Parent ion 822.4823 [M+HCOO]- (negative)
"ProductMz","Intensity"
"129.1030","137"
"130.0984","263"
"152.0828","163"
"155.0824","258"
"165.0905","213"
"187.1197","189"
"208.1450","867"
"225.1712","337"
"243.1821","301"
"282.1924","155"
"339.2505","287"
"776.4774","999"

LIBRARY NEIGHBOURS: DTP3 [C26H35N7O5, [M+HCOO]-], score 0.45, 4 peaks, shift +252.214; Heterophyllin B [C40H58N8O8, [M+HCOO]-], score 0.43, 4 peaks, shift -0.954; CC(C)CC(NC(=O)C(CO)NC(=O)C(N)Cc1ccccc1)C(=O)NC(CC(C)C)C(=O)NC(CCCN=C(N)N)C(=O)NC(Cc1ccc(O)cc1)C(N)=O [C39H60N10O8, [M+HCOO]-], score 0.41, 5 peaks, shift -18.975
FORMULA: C36H63N11O8
NAME: 2-furoyl-LIGRLO-amide
SMILES: CCC(C)C(NC(=O)C(CC(C)C)NC(=O)c1ccco1)C(=O)NCC(=O)NC(CCCN=C(N)N)C(=O)NC(CC(C)C)C(=O)NC(CCCN)C(N)=O
INSTRUMENT: Orbitrap ID-X
COLLISION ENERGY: merged NCE 15/20/30/60
